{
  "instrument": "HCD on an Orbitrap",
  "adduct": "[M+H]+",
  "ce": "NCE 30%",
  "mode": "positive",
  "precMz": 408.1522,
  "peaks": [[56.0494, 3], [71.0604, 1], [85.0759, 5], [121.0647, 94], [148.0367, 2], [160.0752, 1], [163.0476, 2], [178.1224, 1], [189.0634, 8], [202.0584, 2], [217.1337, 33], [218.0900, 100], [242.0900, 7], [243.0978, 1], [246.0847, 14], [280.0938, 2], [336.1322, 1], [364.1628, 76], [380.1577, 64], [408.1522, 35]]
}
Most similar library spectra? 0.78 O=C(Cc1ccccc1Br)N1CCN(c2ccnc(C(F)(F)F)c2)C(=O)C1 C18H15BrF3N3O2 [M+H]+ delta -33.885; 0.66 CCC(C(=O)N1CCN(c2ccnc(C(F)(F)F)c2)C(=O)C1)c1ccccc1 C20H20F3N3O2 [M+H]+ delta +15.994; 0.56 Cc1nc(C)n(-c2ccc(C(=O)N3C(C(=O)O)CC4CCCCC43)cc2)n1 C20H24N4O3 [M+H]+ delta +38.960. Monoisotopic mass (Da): 407.1457. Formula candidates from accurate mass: C13H28F2N3O5PS (-1.5 ppm), C20H20F3N3O3 (-1.8 ppm), C15H26N3O8P (-2.0 ppm), C15H18FN9O4 (-4.1 ppm); 74 CHNOPSFCl formulas within 5 ppm. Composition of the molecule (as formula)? C20H20F3N3O3. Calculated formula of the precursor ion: C20H21F3N3O3+. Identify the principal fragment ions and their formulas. 380.1577 C19H21F3N3O2+; 364.1628 C19H21F3N3O+; 218.0900 C9H11F3N3+; 217.1337 C13H17N2O+; 121.0647 C8H9O+. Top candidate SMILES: COc1ccc(CCC(=O)N2CCN(c3ccnc(C(F)(F)F)c3)C(=O)C2)cc1. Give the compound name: 4-[3-(4-Methoxyphenyl)propanoyl]-1-[2-(trifluoromethyl)pyridin-4-yl]piperazin-2-one.
